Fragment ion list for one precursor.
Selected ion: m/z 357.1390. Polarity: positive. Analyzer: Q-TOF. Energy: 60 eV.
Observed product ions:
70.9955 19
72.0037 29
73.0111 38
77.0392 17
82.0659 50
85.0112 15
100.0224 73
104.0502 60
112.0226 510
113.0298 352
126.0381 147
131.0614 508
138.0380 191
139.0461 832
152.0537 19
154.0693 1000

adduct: [M+H]+
neutral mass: 356.1307
precursor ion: C18H21N4O2S+
fragments: 154.0693 C8H12NS+; 139.0461 C7H9NS+; 131.0614 C8H7N2+
formula: C18H20N4O2S
rdbe: 11
groups: amide, benzene ring, thiazole
smiles: CCC(C)(NC(=O)Cn1c(=O)cnc2ccccc21)c1nc(C)cs1
